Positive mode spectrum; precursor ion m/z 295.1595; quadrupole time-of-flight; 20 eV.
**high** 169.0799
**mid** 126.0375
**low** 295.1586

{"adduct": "[M+H]+", "neutral_mass": "294.1514", "precursor_ion": "C14H23N4OS+", "fragments": "169.0799 C8H13N2S+, 126.0375 C6H8NS+", "formula": "C14H22N4OS", "rdbe": "6", "groups": "secondary amine; thiazole", "smiles": "CCc1nc(CNC(C)c2nc(C(C)(C)C)no2)cs1"}
